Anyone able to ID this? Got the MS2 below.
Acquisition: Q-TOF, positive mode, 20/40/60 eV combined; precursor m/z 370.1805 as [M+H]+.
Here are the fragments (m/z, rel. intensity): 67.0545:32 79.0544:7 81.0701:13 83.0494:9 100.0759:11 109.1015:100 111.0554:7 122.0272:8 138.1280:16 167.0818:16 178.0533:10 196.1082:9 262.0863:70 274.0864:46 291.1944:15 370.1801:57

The [M+H]+ assignment implies a neutral mass of 370.1805 - 1.0073 = 369.1732 Da.
At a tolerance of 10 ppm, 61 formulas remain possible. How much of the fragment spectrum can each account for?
C16H25FN5O2P +0.6 ppm, 100%
C10H27N9O2S2 +0.8 ppm, 91%
C15H21F2N7O2 +2.0 ppm, 96%
C17H27N3O4S +2.7 ppm, 100%
C15H29F2N3OS2 +3.3 ppm, 84%
Tied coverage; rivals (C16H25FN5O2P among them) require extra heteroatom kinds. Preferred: C17H27N3O4S, +2.7 ppm, RDBE 6.
My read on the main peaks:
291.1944 C16H25N3O2+, loss of CH3O2S
274.0864 C10H16N3O4S+, loss of C7H12
167.0818 C8H11N2O2+, loss of C9H17NO2S
138.1280 C9H16N+, loss of C8H12N2O4S
109.1015 C8H13+, loss of C9H15N3O4S
81.0701 C6H9+, loss of C11H19N3O4S
67.0545 C5H7+, loss of C12H21N3O4S
The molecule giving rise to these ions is Cc1noc(C2CCC(CN(CC3CCC4CC4C3)S(C)(=O)=O)O2)n1 (C17H27N3O4S).
Exact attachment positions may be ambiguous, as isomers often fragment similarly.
